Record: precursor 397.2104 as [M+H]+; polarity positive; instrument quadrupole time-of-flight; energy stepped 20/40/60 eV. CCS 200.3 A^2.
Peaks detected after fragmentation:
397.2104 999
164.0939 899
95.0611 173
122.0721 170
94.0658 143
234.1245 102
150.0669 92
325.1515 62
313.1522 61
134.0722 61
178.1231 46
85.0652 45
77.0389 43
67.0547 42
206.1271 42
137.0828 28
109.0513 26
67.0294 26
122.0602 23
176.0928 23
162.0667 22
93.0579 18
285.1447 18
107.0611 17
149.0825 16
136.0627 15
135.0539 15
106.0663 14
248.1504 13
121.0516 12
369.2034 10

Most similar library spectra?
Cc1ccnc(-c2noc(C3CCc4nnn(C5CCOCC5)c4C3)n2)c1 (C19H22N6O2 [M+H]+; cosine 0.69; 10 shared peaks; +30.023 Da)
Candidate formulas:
C14H27F3N8S (-0.1 ppm), C13H29ClF4N6O (+0.9 ppm), C19H24N8O2 (+2.3 ppm); 75 CHNOPSFCl formulas within 10 ppm
Molecular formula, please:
C19H24N8O2
Which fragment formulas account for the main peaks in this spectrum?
325.1515 C15H17N8O+; 313.1522 C14H17N8O+; 164.0939 C7H10N5+; 150.0669 C7H8N3O+; 134.0722 C7H8N3+; 122.0721 C6H8N3+; 95.0611 C5H7N2+; 85.0652 C5H9O+
Structure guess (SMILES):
CCNc1cnc(-c2noc(C3CCc4nnn(C5CCOCC5)c4C3)n2)cn1
